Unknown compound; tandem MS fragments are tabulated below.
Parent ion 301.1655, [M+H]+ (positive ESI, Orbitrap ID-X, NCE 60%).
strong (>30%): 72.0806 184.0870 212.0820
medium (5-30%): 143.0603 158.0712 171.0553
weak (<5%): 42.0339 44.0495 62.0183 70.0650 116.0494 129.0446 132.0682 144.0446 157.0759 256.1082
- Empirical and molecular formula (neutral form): C16H20N4O2
- Known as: 2-(dimethylamino)ethyl 2,4-dimethyl-4H-pyrazolo[1,5-a]benzimidazole-3-carboxylate
- Best-matching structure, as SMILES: Cc1nn2c3ccccc3n(C)c2c1C(=O)OCCN(C)C
